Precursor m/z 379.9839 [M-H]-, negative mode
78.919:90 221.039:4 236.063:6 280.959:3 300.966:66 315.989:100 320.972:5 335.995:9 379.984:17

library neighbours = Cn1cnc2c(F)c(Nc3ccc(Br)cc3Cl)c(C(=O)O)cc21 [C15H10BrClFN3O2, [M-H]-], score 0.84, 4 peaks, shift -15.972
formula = C15H10BrF2N3O2
fragments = 335.995 C14H9BrF2N3-, 315.989 C14H8BrFN3-, 236.063 C14H7FN3-, 78.919 Br-
smiles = Cn1cnc2c(F)c(Nc3ccc(Br)cc3F)c(C(=O)O)cc21
instrument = Orbitrap ID-X, MSn scans merged into one pseudo-MS2
collision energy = stepped or merged NCE 20/30/40/60
